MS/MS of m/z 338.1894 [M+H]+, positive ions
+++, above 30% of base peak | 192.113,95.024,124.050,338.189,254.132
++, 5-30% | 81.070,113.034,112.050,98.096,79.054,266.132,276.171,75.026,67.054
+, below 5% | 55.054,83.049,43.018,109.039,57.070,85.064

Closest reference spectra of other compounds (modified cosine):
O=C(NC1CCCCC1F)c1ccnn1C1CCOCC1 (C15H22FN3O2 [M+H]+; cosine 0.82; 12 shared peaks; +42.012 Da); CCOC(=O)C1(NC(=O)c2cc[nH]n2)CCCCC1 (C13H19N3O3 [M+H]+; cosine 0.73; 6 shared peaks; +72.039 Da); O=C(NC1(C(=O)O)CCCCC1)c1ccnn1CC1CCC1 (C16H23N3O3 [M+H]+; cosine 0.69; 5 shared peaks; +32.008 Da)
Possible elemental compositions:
C17H27N3O2S (-0.8 ppm), C17H24F5N (-2.3 ppm), C14H25F2N3O4 (+2.4 ppm), C10H24FN9OS (+3.8 ppm); 14 CHNOPSFCl formulas within 5 ppm
Proposed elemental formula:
C17H27N3O2S
Formula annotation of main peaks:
266.132 C13H20N3OS+; 254.132 C12H20N3OS+; 192.113 C10H14N3O+; 124.050 C5H6N3O+; 98.096 C6H12N+; 95.024 C4H3N2O+; 81.070 C6H9+; 79.054 C6H7+
Which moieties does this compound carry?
amide, thioether, pyrazole
Tentative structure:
C1COCCC1n1ccc(C(=O)N2CCCCC(SCC)C2)n1
Which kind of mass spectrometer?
Orbitrap ID-X
Collision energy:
stepped or merged NCE 20/30/60
